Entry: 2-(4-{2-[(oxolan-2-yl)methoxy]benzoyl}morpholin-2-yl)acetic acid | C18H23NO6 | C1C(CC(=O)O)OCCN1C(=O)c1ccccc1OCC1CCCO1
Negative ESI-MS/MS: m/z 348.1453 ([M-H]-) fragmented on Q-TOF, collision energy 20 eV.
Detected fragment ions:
#m/z,Abund,Ion
93.035,223,C6H5O-
137.026,44,C7H5O3-
221.082,1000,C12H13O4-
222.081,43,
264.125,97,C14H18NO4-
265.124,42,
348.144,870,C18H22NO6-
Ion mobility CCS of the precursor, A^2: 189.9
